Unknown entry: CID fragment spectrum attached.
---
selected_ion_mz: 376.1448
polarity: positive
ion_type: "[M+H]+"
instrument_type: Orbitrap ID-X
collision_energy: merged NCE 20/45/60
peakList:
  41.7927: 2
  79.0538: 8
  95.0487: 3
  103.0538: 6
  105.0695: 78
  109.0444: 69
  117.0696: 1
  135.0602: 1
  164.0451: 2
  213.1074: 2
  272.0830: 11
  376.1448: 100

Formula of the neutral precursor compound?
C22H18FN3O2
Structure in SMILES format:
O=c1c2ncccc2n(Cc2ccccc2F)c(=O)n1CCc1ccccc1
